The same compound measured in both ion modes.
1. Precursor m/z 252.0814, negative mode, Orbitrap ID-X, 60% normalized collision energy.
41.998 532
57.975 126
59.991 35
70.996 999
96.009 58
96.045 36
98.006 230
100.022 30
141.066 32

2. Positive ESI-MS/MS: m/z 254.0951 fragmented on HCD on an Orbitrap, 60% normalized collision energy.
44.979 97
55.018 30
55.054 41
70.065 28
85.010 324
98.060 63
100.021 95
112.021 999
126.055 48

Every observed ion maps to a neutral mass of 253.0887 from 252.0814 as [M-H]-, 253.0878 from 254.0951 as [M+H]+.
1. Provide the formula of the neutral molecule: C11H15N3O2S
2. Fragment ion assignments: from the [M-H]- precursor, 141.066 C6H9N2O2-; 100.022 C4H6NS-; 98.006 C4H4NS-; 96.009 C4H2NO2-; 41.998 CNO-
3. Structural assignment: Cc1ncsc1CNC(=O)C1CCNC(=O)C1
